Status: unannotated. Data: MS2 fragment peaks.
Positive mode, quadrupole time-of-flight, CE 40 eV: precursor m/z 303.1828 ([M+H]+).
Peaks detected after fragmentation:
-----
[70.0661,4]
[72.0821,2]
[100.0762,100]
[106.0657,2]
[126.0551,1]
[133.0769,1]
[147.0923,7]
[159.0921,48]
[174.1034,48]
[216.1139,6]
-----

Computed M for [M+H]+: 303.1828 - 1.0073 = 302.1755
With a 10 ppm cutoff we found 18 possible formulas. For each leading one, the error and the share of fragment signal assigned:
C13H23FN4O3 +0.3 ppm, 78%
C14H27N2O3P -1.3 ppm, 75%
C16H22N4O2 +4.1 ppm, 100%
C9H19FN10O +9.2 ppm, 100%
Rather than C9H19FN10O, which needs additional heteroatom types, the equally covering C16H22N4O2 is selected (+4.1 ppm, RDBE 8).
My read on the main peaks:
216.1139 C12H14N3O+, loss of morpholine (C4H9NO)
174.1034 C10H12N3+, loss of C6H11NO2
159.0921 C10H11N2+, loss of C6H12N2O2
147.0923 C9H11N2+, loss of C7H12N2O2
100.0762 C5H10NO+, loss of C11H13N3O; methylene-morpholinium
Product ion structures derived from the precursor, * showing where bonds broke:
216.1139 *CC(=O)NCc1nc2cc(C)ccc2n1C
174.1034 *NCc1nc2cc(C)ccc2n1C
159.0921 *Cc1nc2cc(C)ccc2n1C
147.0923 *c1nc2cc(C)ccc2n1C
Structure: Cc1ccc2c(c1)nc(CNC(=O)CN1CCOCC1)n2C (C16H22N4O2).
